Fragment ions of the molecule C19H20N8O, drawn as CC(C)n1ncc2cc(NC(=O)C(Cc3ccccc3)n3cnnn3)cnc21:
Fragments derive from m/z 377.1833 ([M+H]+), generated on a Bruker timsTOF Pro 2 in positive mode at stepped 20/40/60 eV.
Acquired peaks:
106.041,39
120.082,47 <C8H10N+>
133.052,46 <C6H5N4+>
160.063,100
175.099,45 <C9H11N4+>
265.117,55
307.131,45
321.184,40
Collision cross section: 199.4
